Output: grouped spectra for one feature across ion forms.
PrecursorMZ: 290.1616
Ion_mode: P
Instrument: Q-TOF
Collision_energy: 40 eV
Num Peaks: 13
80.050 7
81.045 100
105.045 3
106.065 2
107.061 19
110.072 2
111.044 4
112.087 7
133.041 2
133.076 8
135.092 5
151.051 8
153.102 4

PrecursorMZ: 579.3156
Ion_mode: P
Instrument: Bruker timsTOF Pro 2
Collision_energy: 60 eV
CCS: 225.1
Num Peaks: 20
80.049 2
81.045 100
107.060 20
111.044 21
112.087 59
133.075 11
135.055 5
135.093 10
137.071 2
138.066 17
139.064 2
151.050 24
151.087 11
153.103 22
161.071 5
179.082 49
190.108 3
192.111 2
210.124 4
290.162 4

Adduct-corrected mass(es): 289.1543 from 290.1616 as [M+H]+; 289.1542 from 579.3156 as [2M+H]+.
- what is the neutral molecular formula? C14H19N5O2
- Major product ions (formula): from the [M+H]+ precursor, 151.051 C7H7N2O2+; 133.076 C8H9N2+; 107.061 C6H7N2+; 81.045 C4H5N2+; 80.050 C5H6N+
- Structure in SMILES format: n1[nH]ccc1CN(C)C(=O)C1CCCOC1c1cn[nH]c1
